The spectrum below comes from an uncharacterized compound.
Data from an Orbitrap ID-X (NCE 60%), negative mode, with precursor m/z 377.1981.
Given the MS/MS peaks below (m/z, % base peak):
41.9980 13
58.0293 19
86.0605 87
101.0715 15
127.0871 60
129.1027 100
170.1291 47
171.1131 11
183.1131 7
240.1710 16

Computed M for [M-H]-: 377.1981 + 1.0073 = 378.2054
The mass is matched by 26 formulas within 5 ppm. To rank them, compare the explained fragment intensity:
C22H26N4O2 -0.5 ppm, 100%
C12H24F2N10O2 +0.5 ppm, 100%
C14H30N6O4S +1.2 ppm, 100%
C19H27FN4O3 -3.5 ppm, 100%
On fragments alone C19H27FN4O3 and C22H26N4O2 are a draw. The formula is C19H27FN4O3 (-3.5 ppm, RDBE 8).
Diagnostic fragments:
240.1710 C12H22N3O2-, loss of C7H4FNO
170.1291 C8H16N3O-, loss of C11H10FNO2
129.1027 C6H13N2O-, loss of C13H13FN2O2
127.0871 C6H11N2O-, loss of C13H15FN2O2
101.0715 C4H9N2O-, loss of C15H17FN2O2
86.0605 C4H8NO-, loss of C15H18FN3O2
58.0293 C2H4NO-, loss of C17H22FN3O2
Fragmentation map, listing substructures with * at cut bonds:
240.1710 *N1CCCC(C(=O)NCCNC(=O)C(C)C)C1
170.1291 *NCCNC(=O)C1CCCN(*)C1
129.1027 *NCCNC(=O)C(C)C
127.0871 *NCCNC(=O)C(C)C
What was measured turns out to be CC(C)C(=O)NCCNC(=O)C1CCCN(C(=O)Nc2ccccc2F)C1, i.e. C19H27FN4O3.
